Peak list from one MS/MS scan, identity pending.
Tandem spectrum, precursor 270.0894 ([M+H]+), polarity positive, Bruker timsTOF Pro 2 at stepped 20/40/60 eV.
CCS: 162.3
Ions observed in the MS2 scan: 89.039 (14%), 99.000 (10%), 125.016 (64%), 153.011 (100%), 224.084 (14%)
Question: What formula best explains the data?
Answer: C13H16ClNO3
Question: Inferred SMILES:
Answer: O=C(O)C(NC(=O)c1cc(C)cc(Cl)c1)C(C)C
